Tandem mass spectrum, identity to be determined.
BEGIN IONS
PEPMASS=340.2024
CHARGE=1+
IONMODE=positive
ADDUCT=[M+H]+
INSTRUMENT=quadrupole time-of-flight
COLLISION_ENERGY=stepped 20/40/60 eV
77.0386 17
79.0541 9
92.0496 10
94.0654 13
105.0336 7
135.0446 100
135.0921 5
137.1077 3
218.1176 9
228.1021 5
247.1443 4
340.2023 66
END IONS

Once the [M+H]+ adduct is accounted for, M = 340.2024 - 1.0073 = 339.1951 Da.
The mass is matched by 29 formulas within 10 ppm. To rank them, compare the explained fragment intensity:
C20H25N3O2 +1.3 ppm, 100%
C17H26FN3O3 -2.1 ppm, 97%
C17H29N3O2S -8.6 ppm, 97%
C13H25N9S -0.7 ppm, 96%
Fragment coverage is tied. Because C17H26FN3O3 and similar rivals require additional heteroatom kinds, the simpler C20H25N3O2 is chosen (+1.3 ppm; RDBE 10).
The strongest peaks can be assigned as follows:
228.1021 C14H14NO2+, loss of C6H12N2
218.1176 C13H16NO2+, loss of C7H10N2
135.0921 C8H11N2+, loss of C12H15NO2
135.0446 C8H7O2+, loss of C12H19N3
105.0336 C7H5O+, loss of C13H21N3O
94.0654 C6H8N+, loss of C14H18N2O2
92.0496 C6H6N+, loss of C14H20N2O2
79.0541 C6H7+, loss of C14H19N3O2
77.0386 C6H5+, loss of C14H21N3O2; phenyl
What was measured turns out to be CN(Cc1cccnc1)CC1CCN(Cc2cccc3c2OCO3)C1, i.e. C20H25N3O2.
